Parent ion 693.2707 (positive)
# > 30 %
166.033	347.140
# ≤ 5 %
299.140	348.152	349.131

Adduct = [2M+H]+
Neutral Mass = 346.1327
Formula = C16H21F3N2OS
Fragments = 347.140 C16H22F3N2OS+
Smiles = CSCc1cccnc1C(=O)N1C(C)CC(CC(F)(F)F)C1C
Instrument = Bruker timsTOF Pro 2
Collision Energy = 40 eV
Ccs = 246.1
